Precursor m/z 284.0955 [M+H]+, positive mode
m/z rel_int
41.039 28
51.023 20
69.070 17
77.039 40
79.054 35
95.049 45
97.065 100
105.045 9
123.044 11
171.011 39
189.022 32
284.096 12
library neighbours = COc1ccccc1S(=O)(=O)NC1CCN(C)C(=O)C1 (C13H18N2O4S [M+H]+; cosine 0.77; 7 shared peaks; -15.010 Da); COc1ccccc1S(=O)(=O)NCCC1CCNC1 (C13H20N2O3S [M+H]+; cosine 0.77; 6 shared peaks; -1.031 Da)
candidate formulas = C13H17NO4S (+1.4 ppm), C16H14ClN3 (+2.1 ppm), C14H13N5S (-3.3 ppm), C14H10FN5O (+4.5 ppm); 13 CHNOPSFCl formulas within 5 ppm
formula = C13H17NO4S
precursor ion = C13H18NO4S+
fragments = 97.065 C6H9O+, 95.049 C6H7O+, 77.039 C6H5+
groups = amide, methoxy, sulfonamide, benzene ring
smiles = COc1ccccc1S(=O)(=O)NC(=O)C1CC1(C)C
instrument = Orbitrap ID-X, MSn scans merged into one pseudo-MS2
collision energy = stepped or merged NCE 15/20/40/60
